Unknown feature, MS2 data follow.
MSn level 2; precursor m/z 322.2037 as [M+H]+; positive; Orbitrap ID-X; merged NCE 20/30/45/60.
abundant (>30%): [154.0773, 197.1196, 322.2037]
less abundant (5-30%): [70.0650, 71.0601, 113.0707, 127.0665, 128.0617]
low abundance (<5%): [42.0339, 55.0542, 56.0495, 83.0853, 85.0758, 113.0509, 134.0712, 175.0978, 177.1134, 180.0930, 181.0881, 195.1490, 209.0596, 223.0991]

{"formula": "C16H24FN5O", "smiles": "N1(C(=O)NC2CCCCC2)CCN(c2ncnc(C)c2F)CC1"}
